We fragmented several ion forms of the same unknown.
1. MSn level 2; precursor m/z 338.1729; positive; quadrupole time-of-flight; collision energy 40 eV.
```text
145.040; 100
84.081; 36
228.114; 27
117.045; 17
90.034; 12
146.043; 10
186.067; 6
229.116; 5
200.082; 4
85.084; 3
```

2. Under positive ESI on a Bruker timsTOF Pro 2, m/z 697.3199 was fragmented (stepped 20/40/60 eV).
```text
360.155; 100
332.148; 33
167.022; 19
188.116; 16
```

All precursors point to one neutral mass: 337.1656 from 338.1729 as [M+H]+; 337.1653 from 697.3199 as [2M+Na]+.
Best-fit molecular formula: C17H19N7O
Which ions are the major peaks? from the [M+H]+ precursor, 228.114 C13H14N3O+; 145.040 C8H5N2O+; 117.045 C7H5N2+; 90.034 C6H4N+; 84.081 C5H10N+
2D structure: C1CCN(C(=O)c2ccccc2-n2cnnn2)C1Cn1cc(C)cn1
Annotated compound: 1-(2-{2-[(4-methyl-1H-pyrazol-1-yl)methyl]pyrrolidine-1-carbonyl}phenyl)-1H-1,2,3,4-tetrazole
